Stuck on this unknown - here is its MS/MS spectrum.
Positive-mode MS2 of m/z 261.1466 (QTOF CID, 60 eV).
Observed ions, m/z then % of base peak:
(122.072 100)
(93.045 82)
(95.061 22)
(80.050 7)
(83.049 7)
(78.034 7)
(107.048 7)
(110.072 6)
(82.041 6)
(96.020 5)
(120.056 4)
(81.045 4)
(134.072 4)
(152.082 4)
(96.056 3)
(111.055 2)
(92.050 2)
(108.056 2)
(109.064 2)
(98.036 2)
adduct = [M+H]+
formula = C12H16N6O
groups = aniline nitrogen, pyrimidine
smiles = Cc1cnc(NCC2CCOC2c2ncn[nH]2)nc1
